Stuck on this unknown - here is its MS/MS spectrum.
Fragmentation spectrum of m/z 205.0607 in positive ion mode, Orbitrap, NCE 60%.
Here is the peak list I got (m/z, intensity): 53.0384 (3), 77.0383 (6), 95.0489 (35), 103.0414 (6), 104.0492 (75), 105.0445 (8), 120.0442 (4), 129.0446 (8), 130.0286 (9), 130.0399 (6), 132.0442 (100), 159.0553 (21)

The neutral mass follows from [M+H]+ as 205.0607 - 1.0073 = 204.0534 Da.
Note: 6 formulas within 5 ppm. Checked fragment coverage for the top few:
C10H8N2O3 -0.3 ppm, 98%
C8H10F2N2S +0.7 ppm, 35%
C7H12ClF3O +2.7 ppm, 0%
C6H12F3O2P +3.5 ppm, 0%
C5H9ClN6O +3.9 ppm, 40%
The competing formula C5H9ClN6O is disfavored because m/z 159.0553, explained by C10H8N2O3 as C9H7N2O+, is not a subformula ion of it.
Formula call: C10H8N2O3 | -0.3 ppm | RDBE 8
So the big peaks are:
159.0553 C9H7N2O+, loss of formic acid (or H2O + CO) (CH2O2)
130.0286 C8H4NO+, loss of C2H5NO2
129.0446 C8H5N2+, loss of C2H4O3
77.0383 C6H5+, loss of C4H4N2O3; phenyl
Assigned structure O=C(O)Cn1ncc2ccccc2c1=O; molecular formula C10H8N2O3.
